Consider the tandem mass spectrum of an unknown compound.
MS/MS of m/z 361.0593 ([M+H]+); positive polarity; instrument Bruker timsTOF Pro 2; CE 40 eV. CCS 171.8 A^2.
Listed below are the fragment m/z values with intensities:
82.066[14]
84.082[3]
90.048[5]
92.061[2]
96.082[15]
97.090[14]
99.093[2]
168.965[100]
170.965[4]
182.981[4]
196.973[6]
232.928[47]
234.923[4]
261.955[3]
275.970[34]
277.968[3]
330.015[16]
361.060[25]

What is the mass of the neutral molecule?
360.0507
What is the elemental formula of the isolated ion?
C14H22BrN2O2S+
Write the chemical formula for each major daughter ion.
275.970 C9H11BrNO2S+, 232.928 C7H6BrO2S+, 168.965 C7H6Br+
m/z 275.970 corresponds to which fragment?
C9H11BrNO2S+
Precursor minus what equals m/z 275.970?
C5H11N
Are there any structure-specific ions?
84.082 = tetrahydropyridinium (piperidine type)
From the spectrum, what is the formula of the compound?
C14H21BrN2O2S
RDBE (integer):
5
Detected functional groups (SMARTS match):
secondary amine; sulfonamide; benzene ring; piperidine; aryl bromide
Structure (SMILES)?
O=S(=O)(c1cccc(Br)c1C)N1CCCC(CNC)C1
Title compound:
{[1-(3-bromo-2-methylbenzenesulfonyl)piperidin-3-yl]methyl}(methyl)amine
